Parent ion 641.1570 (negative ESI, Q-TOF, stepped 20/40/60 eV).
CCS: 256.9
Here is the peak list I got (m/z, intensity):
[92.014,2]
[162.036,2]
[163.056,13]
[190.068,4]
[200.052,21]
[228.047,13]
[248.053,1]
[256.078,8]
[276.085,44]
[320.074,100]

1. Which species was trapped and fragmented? [2M-H]-
2. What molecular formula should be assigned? C16H13F2NO4
3. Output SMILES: O=C(O)c1coc(C(=O)NC2(c3ccc(F)cc3F)CCC2)c1
